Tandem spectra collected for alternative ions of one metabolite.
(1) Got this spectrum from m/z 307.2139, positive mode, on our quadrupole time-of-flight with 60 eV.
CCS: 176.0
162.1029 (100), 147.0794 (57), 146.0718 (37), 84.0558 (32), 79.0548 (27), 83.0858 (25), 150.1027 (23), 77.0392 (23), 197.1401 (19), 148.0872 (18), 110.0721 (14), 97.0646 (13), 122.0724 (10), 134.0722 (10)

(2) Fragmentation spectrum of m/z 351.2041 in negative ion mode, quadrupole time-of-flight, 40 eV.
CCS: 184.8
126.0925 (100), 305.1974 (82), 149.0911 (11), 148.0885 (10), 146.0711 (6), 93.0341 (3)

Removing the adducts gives 306.2066 from 307.2139 as [M+H]+, 306.2059 from 351.2041 as [M+HCOO]-.
formula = C16H26N4O2
fragments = from the [M+H]+ precursor, 162.1029 C9H12N3+, 147.0794 C10H11O+, 146.0718 C8H8N3+, 84.0558 C3H6N3+, 79.0548 C6H7+
smiles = Cn1cnnc1C1CC(O)C(CNC(=O)C2CCCCC2)C1
